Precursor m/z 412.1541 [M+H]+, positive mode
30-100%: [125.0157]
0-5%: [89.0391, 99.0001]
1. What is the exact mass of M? 411.1462
2. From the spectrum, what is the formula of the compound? C21H22ClN5O2
3. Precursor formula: C21H23ClN5O2+
4. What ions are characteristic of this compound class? 125.0157 = chlorobenzyl
5. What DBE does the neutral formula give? 13
6. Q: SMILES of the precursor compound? COc1ccccc1C(NC(=O)N1CCn2nc(C)nc2C1)c1ccccc1Cl
7. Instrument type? Bruker timsTOF Pro 2
8. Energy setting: 60 eV
9. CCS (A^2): 199.3
